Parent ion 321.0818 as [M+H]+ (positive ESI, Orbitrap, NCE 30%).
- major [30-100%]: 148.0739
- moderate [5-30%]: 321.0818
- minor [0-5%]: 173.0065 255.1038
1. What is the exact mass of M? 320.0743
2. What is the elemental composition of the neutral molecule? C14H13FN4O2S
3. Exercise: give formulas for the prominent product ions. 148.0739 C7H8N4+
4. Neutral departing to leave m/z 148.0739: C7H6FO2S
5. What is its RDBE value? 10
6. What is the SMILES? Cc1nc2c(NS(=O)(=O)c3ccc(F)c(C)c3)cccn2n1
7. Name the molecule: 4-FLUORO-3-METHYL-N-{2-METHYL-[1,2,4]TRIAZOLO[1,5-A]PYRIDIN-8-YL}BENZENE-1-SULFONAMIDE
